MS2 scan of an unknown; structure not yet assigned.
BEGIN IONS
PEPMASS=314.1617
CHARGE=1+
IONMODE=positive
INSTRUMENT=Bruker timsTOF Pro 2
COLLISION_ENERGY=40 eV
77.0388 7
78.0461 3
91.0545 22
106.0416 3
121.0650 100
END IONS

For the [M+H]+ case the neutral comes to 314.1617 - 1.0073 = 313.1544 Da.
Formula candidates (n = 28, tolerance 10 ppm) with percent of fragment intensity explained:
C16H19N5O2 +1.8 ppm, 100%
C11H20ClN9 +4.5 ppm, 100%
C15H23NO6 +6.0 ppm, 100%
C14H18F3N5 +9.6 ppm, 100%
C11H17F2N9 -9.8 ppm, 100%
Candidates C16H19N5O2 and C11H20ClN9 share identical fragment coverage; final call C16H19N5O2 (+1.8 ppm, RDBE 10).
Working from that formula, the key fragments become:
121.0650 C8H9O+, loss of C8H11N5O
91.0545 C7H7+, loss of C9H13N5O2; benzyl/tropylium
77.0388 C6H5+, loss of C10H15N5O2; phenyl
Putative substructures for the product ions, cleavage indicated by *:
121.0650 *Cc1cccc(OC)c1
91.0545 *Cc1cccc(*)c1
77.0388 *c1cccc(*)c1
Conclusion: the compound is c1ccc(OC)cc1CNC(=O)Nc1nn(C(C)C)cc1C#N, formula C16H19N5O2.
